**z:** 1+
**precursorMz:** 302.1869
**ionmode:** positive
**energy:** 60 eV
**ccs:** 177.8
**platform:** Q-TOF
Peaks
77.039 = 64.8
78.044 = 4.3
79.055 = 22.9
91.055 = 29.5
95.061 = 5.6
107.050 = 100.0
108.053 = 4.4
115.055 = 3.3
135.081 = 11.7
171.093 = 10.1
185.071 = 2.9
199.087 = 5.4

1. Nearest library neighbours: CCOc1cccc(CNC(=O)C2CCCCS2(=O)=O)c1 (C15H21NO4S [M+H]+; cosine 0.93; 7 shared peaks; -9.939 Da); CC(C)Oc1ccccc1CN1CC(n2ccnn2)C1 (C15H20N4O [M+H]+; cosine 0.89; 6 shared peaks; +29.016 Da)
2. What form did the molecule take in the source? [M+H]+
3. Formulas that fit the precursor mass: C14H24FN3O3 (-1.8 ppm), C17H23N3O2 (+2.0 ppm), C11H25F2N3O4 (-5.6 ppm); 14 CHNOPSFCl formulas within 10 ppm
4. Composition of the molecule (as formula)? C17H23N3O2
5. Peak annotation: 107.050 C7H7O+, 91.055 C7H7+, 77.039 C6H5+
6. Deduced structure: CCOc1cccc(CNC2CCOC2c2ccnn2C)c1
